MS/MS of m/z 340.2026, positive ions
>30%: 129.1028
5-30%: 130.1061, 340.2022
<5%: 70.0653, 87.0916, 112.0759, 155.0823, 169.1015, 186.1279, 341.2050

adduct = [M+H]+
neutral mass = 339.1947
formula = C20H25N3O2
fragments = 169.1015 C13H13+; 129.1028 C6H13N2O+; 87.0916 C4H11N2+
smiles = CC(=O)N1CCC(NC(=O)NC(C)Cc2ccc3ccccc3c2)C1
instrument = Bruker timsTOF Pro 2
collision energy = 20 eV
ccs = 173.4
